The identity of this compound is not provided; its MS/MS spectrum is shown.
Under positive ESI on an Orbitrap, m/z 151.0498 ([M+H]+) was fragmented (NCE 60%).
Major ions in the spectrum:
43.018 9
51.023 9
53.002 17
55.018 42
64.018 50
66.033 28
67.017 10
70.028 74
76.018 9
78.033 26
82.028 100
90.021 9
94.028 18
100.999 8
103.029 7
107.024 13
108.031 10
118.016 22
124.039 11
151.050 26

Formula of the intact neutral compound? C7H6N2O2
What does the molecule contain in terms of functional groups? methoxy, nitrile, pyridine
Molecule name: 3-Pyridinecarbonitrile, 1,2-dihydro-4-methoxy-2-oxo-
Deduced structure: COc1cc[nH]c(=O)c1C#N
